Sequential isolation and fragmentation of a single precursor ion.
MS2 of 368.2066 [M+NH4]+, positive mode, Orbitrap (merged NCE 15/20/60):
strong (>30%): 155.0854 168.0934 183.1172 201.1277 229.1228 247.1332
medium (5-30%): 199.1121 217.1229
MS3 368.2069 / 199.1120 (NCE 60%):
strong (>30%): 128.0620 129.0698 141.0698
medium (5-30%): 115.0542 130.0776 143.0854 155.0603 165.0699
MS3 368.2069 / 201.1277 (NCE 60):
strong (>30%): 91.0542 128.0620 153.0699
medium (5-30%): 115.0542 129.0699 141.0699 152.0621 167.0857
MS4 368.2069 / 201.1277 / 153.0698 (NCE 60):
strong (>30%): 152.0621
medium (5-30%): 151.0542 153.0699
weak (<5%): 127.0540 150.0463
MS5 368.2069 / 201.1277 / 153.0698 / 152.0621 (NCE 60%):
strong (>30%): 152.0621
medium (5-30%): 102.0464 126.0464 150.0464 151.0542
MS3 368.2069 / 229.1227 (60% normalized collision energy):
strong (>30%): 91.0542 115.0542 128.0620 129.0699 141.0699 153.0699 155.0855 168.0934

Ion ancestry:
C19H30NO6+, minus C5H15NO5 gives C14H15O+
C19H30NO6+, minus C5H13NO5 gives C14H17O+, minus C2H8O gives C12H9+, minus H gives C12H8+
C19H30NO6+, minus C4H13NO4 gives C15H17O2+
Q: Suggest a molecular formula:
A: C19H26O6
Q: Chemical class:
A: Lipids and lipid-like molecules > Prenol lipids > Terpene lactones
Q: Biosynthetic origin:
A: Terpenoids / Sesquiterpenoids
Q: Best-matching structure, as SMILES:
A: OCC1CCCC(CO)=CC2OC(=O)C(=C)C2C(OC(=O)C(=C)C)C1
Q: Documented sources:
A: Sigesbeckia orientalis, Parkinsonia aculeata
